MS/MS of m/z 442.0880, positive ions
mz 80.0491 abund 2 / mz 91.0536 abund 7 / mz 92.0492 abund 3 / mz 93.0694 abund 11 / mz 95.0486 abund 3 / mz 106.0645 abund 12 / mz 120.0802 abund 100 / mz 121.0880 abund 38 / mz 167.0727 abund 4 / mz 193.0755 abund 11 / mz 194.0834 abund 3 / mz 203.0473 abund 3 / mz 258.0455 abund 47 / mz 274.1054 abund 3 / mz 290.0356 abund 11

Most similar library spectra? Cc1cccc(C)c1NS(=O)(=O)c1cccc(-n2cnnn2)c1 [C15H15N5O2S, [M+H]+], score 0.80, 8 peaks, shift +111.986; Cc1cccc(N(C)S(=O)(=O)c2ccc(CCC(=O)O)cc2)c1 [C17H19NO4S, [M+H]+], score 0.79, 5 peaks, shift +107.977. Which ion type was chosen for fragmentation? [M+H]+. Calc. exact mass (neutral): 441.0817. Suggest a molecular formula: C21H19N3O4S2. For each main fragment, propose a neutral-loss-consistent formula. 258.0455 C13H10N2O2S+; 121.0880 C8H11N+; 120.0802 C8H10N+. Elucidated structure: Cc1ccc(C)c(NS(=O)(=O)c2ccc(NC3=NS(=O)(=O)c4ccccc43)cc2)c1. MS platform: Orbitrap ID-X. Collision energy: NCE 60%.
